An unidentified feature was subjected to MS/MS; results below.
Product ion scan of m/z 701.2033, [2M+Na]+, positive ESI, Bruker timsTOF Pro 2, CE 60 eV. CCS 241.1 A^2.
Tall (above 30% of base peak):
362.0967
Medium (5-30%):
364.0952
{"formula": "C15H21N3O2S2", "smiles": "Cc1nc(CC(=O)N2CCCC2C(=O)N2CCSCC2)cs1", "name": "2-(2-methyl-1,3-thiazol-4-yl)-1-[2-(thiomorpholine-4-carbonyl)pyrrolidin-1-yl]ethan-1-one"}
